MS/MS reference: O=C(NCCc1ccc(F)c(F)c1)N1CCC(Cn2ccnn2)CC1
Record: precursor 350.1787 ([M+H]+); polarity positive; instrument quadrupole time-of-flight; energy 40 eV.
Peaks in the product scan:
193.108;0.13 [C9H13N4O+], 165.103;0.34 [C9H13N2O+], 124.076;0.10 [C7H10NO+], 98.097;1.00 [C6H12N+], 97.040;0.90 [C4H5N2O+], 96.081;0.07 [C6H10N+], 81.070;0.12 [C6H9+], 70.040;0.06 [C2H4N3+]
